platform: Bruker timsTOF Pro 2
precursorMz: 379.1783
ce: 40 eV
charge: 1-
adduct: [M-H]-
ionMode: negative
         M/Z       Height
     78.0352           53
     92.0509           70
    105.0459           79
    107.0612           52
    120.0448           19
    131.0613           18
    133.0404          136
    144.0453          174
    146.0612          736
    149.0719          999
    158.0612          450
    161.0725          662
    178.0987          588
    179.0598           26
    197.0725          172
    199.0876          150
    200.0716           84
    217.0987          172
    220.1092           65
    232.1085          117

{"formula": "C21H24N4O3", "groups": "amide, lactam, benzene ring, pyridine", "name": "3-[3-(2-oxo-1,2,3,4-tetrahydroquinolin-3-yl)propanamido]-N-[(pyridin-4-yl)methyl]propanamide", "smiles": "O=C(CCC1Cc2ccccc2NC1=O)NCCC(=O)NCc1ccncc1"}
